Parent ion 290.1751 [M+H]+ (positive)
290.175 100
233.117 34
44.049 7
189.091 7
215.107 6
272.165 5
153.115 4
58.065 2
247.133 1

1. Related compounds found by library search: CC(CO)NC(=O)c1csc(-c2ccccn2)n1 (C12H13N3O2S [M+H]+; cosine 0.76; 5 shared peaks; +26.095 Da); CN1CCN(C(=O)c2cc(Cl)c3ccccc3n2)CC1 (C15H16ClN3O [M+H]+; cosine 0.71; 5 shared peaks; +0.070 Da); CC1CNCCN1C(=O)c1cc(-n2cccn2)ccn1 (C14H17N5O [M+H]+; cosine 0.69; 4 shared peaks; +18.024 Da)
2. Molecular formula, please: C17H23NO3
3. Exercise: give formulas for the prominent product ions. 233.117 C14H17O3+, 189.091 C12H13O2+, 44.049 C2H6N+
4. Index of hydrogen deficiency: 7
5. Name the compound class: Amaryllidaceae alkaloids
6. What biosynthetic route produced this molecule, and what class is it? Alkaloids; Tyrosine alkaloids; Amarylidaceae alkaloids
7. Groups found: alcohol, methoxy, tertiary amine, benzene ring
8. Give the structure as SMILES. COc1ccc2c3c1OC1CC(O)CCC31CCN(C)C2
9. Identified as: Lycoramine
10. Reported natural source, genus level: Lycoris
11. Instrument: Orbitrap ID-X
12. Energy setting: 20% (normalized)
